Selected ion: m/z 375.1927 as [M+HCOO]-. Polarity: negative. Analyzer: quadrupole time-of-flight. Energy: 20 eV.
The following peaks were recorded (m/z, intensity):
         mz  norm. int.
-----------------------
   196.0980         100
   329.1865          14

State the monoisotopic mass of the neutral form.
330.1943
Formulas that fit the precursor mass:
C19H26N2O3 (+0.5 ppm), C16H27FN2O4 (-3.0 ppm), C16H30N2O3S (-9.7 ppm); 25 CHNOPSFCl formulas within 10 ppm
Q: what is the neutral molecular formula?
C19H26N2O3
Which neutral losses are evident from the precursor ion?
CH2O2 (formic acid from the adduct) to 329.1865
Canonical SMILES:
CCc1ccccc1N1CC(C(=O)NC(C)C2CCCO2)CC1=O
